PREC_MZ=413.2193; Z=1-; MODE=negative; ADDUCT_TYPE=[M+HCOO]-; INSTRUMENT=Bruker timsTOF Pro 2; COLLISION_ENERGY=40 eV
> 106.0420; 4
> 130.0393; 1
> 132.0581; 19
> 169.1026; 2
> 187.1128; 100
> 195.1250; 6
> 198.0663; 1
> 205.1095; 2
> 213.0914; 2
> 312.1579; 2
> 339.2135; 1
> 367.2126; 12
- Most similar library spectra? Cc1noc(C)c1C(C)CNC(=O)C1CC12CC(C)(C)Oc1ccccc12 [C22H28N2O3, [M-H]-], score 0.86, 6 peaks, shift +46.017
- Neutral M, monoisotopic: 368.2212
- Which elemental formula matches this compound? C21H28N4O2
- Exercise: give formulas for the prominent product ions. 367.2126 C21H27N4O2-; 195.1250 C9H15N4O-; 187.1128 C13H15O-
- Structure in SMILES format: CC(C)c1nnc(CNC(=O)C2CC23CC(C)(C)Oc2ccccc23)n1C
